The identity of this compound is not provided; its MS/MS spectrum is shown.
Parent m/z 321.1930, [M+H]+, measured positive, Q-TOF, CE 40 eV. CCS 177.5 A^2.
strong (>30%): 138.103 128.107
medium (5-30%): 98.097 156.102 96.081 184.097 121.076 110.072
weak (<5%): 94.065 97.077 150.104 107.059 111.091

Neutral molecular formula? C16H24N4O3
Functional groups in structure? amide, lactam, methoxy, pyrazole
Name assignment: 2-(3-methoxy-2-oxoazepan-1-yl)-N-{2-methyl-2H,4H,5H,6H-cyclopenta[c]pyrazol-3-yl}acetamide
Predicted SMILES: COC1CCCCN(CC(=O)Nc2c3c(nn2C)CCC3)C1=O
